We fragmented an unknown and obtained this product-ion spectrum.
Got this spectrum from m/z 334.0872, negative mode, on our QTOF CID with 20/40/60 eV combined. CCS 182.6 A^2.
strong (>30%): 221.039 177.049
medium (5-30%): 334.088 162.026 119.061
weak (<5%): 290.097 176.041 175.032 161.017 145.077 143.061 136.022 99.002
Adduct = [M-H]-
Formula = C15H17N3O4S
Smiles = C1CN(C(=O)c2cc(C)n(-c3nccs3)c2C)C(C(=O)O)CO1
